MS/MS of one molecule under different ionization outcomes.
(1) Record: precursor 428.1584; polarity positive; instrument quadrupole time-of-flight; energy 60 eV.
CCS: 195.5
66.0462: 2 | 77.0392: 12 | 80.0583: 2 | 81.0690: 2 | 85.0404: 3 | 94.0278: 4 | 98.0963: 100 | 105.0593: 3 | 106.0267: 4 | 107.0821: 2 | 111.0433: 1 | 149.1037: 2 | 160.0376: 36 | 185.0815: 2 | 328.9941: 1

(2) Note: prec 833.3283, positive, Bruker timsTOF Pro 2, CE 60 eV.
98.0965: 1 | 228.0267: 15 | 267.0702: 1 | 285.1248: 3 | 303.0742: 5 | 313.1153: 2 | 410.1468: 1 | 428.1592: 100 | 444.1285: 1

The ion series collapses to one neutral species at 405.1692 from 428.1584 as [M+Na]+, 405.1695 from 833.3283 as [2M+Na]+.
FORMULA: C23H23N3O4
FRAGMENTS: from the [2M+Na]+ precursor, 428.1592 C23H23N3NaO4+; 303.0742 C16H12N2NaO3+
SMILES: CC(C)(C(=O)Nc1ccccc1)N(C(=O)CN1C(=O)c2ccccc2C1=O)C1CC1
